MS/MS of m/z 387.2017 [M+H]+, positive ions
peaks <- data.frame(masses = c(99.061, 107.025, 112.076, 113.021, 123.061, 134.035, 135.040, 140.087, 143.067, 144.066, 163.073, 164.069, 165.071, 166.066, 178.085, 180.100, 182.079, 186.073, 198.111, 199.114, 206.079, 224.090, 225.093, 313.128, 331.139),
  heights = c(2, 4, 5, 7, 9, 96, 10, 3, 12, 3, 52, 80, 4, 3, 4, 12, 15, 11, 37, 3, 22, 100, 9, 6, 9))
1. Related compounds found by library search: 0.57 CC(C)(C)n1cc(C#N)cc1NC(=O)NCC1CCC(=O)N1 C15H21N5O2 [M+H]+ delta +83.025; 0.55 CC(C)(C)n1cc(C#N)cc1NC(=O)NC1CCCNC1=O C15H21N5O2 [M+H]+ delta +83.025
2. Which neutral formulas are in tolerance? C17H30ClF3N2O2 (-1.0 ppm), C18H25F3N4O2 (+3.8 ppm), C20H31FO4S (+4.4 ppm), C15H26N6O6 (+7.9 ppm), C18H31ClN4OS (+9.6 ppm); 76 CHNOPSFCl formulas within 10 ppm
3. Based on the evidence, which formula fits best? C18H25F3N4O2
4. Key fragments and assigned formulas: 224.090 C9H13F3NO2+, 206.079 C9H11F3NO+, 198.111 C8H15F3NO+, 182.079 C7H11F3NO+, 180.100 C8H13F3N+, 164.069 C7H9F3N+, 163.073 C8H10F3+, 134.035 C6H4N3O+
5. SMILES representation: CC(C)(C)n1cc(C#N)cc1NC(=O)N1CCC(C(C)(O)C(F)(F)F)CC1
6. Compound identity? N-(1-tert-butyl-4-cyano-1H-pyrrol-2-yl)-4-(1,1,1-trifluoro-2-hydroxypropan-2-yl)piperidine-1-carboxamide
7. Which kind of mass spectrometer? Bruker timsTOF Pro 2
8. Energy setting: 40 eV
9. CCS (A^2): 196.2
